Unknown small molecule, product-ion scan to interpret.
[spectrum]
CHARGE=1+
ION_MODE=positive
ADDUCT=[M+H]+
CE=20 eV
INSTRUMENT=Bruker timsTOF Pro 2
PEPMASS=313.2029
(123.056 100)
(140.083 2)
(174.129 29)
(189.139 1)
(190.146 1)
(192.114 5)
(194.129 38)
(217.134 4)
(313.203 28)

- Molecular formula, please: C18H24N4O
- Molecular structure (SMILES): CCC1CN(C)c2ccccc2CN1C(=O)c1cn(C)nc1C
